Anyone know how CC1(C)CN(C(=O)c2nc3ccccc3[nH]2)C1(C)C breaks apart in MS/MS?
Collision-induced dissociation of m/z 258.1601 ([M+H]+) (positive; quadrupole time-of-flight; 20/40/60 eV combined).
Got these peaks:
90.034 (33), 117.045 (30, C7H5N2+), 145.040 (100, C8H5N2O+), 174.067 (83, C9H8N3O+), 258.160 (8, C15H20N3O+)
Ion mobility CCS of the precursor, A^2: 162.7
